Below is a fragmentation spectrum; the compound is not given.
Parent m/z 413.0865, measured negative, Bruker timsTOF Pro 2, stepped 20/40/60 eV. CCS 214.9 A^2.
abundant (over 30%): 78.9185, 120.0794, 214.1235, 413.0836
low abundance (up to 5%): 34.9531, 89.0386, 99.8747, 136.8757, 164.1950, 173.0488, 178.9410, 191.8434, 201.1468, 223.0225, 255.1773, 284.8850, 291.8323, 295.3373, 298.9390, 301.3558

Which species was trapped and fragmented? [M-H]-
What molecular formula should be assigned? C21H23BrN2O2
Which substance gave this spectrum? 1-(4-bromobenzoyl)-N-(4-ethylphenyl)piperidine-4-carboxamide
Q: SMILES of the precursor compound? CCc1ccc(NC(=O)C2CCN(C(=O)c3ccc(Br)cc3)CC2)cc1
